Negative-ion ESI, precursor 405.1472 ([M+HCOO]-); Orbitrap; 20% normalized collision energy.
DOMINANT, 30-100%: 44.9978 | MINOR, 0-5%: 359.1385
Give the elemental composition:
C19H21FN2O4
What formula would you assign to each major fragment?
44.9978 CHO2-
Superclass/class:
Quinoline carboxylic acids
Structure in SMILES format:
CC1CCc2c(N3CCC(O)CC3)c(F)cc3c(=O)c(C(=O)O)cn1c23
What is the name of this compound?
nadifloxacin
